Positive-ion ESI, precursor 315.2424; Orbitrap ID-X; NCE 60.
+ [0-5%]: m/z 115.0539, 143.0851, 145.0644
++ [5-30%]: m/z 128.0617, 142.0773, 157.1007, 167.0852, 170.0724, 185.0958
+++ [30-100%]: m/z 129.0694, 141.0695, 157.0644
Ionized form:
[M+H]+
Chemical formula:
C20H30N2O
Molecular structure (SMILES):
C(C)N(CC)CCCNCc1c(OCC)ccc2ccccc12
